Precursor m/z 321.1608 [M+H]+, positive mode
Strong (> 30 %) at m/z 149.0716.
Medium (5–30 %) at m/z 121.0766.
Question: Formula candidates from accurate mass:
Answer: C12H22ClFN6O (+2.4 ppm), C20H20N2O2 (+3.3 ppm), C15H20F4N2O (+7.3 ppm); 34 CHNOPSFCl formulas within 10 ppm
Question: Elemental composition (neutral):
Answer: C20H20N2O2
Question: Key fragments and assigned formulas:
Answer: 149.0716 C8H9N2O+; 121.0766 C7H9N2+
Question: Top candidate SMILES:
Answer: O=C(Cc1coc2cc3c(cc12)CCC3)Nc1c(C)ccnc1C
Question: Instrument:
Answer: Bruker timsTOF Pro 2
Question: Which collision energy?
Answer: 40 eV
Question: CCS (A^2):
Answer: 179.3
